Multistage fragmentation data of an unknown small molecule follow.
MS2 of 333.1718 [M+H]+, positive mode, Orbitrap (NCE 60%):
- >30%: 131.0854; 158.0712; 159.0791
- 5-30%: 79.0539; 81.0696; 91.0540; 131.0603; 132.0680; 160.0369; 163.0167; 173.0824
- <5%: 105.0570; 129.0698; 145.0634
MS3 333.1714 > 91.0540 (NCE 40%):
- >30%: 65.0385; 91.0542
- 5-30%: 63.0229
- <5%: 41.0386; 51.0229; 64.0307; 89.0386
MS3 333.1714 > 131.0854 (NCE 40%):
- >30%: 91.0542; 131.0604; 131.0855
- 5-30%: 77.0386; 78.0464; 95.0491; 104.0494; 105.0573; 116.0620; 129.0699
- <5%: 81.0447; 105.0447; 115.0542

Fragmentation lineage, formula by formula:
C20H21N4O+ -(C13H14N4O)-> C7H7+
C20H21N4O+ -(C10H10N4O)-> C10H11+
FORMULA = C20H20N4O
SMILES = Cc1ccccc1C1(C(=O)NCc2ccc(-n3ccnc3)nc2)CC1
